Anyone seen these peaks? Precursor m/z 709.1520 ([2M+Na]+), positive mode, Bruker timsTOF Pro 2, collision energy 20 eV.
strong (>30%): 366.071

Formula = C11H16F3N3O4S
Precursor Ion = C22H32F6N6NaO8S2+
